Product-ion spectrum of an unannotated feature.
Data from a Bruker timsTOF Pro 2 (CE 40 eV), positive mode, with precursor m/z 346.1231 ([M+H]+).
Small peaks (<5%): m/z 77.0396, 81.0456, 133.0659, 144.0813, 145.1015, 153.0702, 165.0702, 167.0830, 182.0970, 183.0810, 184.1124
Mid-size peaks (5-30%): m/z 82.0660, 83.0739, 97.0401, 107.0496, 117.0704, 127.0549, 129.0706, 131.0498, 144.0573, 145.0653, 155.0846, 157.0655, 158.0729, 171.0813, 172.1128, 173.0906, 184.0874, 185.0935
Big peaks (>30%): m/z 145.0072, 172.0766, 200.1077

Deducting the [M+H]+ adduct from the precursor gives 346.1231 - 1.0073 = 345.1158 Da.
Even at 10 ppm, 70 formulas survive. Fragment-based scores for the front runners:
C12H14F3N7O2 -0.8 ppm, 100%
C13H18F2N5O2P -2.3 ppm, 99%
C15H13F2N7O +2.5 ppm, 99%
C17H19N3O3S +3.2 ppm, 100%
C15H21FNO5P +4.9 ppm, 97%
No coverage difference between C17H19N3O3S and C12H14F3N7O2 was observed; formula = C17H19N3O3S (+3.2 ppm, RDBE 10).
Formulas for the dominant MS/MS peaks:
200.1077 C13H14NO+, loss of C4H6N2O2S
172.0766 C11H10NO+, loss of C6H10N2O2S
145.0653 C10H9O+, loss of C7H11N3O2S
145.0072 C4H5N2O2S+, loss of C13H15NO
131.0498 C9H7O+, loss of C8H13N3O2S
Substructure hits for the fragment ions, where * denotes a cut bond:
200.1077 *N1CCCC2(C=Cc3ccccc3O2)C1
145.0072 *S(=O)(=O)c1cnn(C)c1
131.0498 *C1(*)C=Cc2ccccc2O1
The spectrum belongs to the C17H19N3O3S compound Cn1cc(S(=O)(=O)N2CCCC3(C=Cc4ccccc4O3)C2)cn1.
